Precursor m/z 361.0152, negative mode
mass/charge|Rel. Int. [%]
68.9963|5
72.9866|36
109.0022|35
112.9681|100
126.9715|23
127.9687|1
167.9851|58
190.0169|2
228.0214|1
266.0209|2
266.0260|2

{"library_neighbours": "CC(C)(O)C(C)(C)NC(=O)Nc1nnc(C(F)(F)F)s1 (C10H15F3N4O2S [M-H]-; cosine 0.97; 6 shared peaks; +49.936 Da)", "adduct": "[M-H]-", "formula": "C13H10ClF3N4OS", "smiles": "O=C(Nc1nnc(C(F)(F)F)s1)NC1CCc2cc(Cl)ccc21", "instrument": "Bruker timsTOF Pro 2", "collision_energy": "60 eV", "ccs": "179.5"}
